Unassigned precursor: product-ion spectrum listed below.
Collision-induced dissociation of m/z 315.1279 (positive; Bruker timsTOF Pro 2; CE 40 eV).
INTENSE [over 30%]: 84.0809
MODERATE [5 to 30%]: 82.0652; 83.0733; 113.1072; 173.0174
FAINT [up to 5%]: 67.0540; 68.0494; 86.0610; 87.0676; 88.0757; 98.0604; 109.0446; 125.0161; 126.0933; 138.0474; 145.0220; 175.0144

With [M+H]+ as the ion type, we get M = 315.1279 - 1.0073 = 314.1206.
Elemental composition C15H20ClFN2O2 (+2.8 ppm, RDBE 6), picked from 44 formulas within 10 ppm.
Peak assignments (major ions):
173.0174 C8H7ClFO+, loss of C7H14N2O
113.1072 C6H13N2+, loss of C9H8ClFO2
84.0809 C5H10N+, loss of C10H11ClFNO2; tetrahydropyridinium (piperidine type)
83.0733 C5H9N+, loss of C10H12ClFNO2
82.0652 C5H8N+, loss of C10H13ClFNO2
The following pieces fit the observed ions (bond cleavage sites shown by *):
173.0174 *C(C)Oc1ccc(F)cc1Cl
113.1072 *N(C)C1CCNCC1
84.0809 *C1CCNCC1
83.0733 *C1CCNCC1
The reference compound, CC(Oc1ccc(F)cc1Cl)C(=O)N(C)C1CCNCC1, has the formula C15H20ClFN2O2.
